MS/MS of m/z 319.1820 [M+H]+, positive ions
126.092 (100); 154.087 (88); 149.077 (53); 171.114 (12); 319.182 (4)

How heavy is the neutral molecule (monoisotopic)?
318.1744
What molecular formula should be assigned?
C18H23FN2O2
How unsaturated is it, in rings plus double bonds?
8
Which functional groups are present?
amide, lactam, benzene ring, aryl fluoride
Predicted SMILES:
C1(NC(=O)C(CC)N2CCCC2=O)CCCc2ccc(F)cc21
Give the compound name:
N-(7-fluoro-1,2,3,4-tetrahydronaphthalen-1-yl)-2-(2-oxopyrrolidin-1-yl)butanamide
Instrument:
Bruker timsTOF Pro 2
Collision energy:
20 eV
Collision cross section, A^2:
176.4
